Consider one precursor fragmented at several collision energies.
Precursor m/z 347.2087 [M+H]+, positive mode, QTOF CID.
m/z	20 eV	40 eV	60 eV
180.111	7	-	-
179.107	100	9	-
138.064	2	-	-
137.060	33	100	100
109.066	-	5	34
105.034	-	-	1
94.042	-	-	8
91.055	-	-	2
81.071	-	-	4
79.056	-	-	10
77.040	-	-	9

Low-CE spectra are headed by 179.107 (C11H15O2+); high-CE spectra are headed by 137.060 (C8H9O2+).
Q: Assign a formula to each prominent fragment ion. 179.107 C11H15O2+; 137.060 C8H9O2+; 109.066 C7H9O+
Write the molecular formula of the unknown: C18H26N4O3
In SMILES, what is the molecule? COc1ccc(CN2CCC(O)(Cn3ccnn3)C2)c(OC(C)C)c1
